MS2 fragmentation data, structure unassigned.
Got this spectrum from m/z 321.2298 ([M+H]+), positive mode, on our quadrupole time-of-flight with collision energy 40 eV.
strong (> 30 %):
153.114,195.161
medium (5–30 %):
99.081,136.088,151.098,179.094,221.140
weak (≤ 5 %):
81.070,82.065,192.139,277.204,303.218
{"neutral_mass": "320.2212", "fragments": "195.161 C10H19N4+; 179.094 C8H11N4O+; 153.114 C7H13N4+", "formula": "C17H28N4O2", "groups": "amide; piperidine", "smiles": "CC1OCCCC1C(=O)N1CCC(c2nncn2C(C)C)CC1", "name": "1-(2-methyloxane-3-carbonyl)-4-[4-(propan-2-yl)-4H-1,2,4-triazol-3-yl]piperidine"}
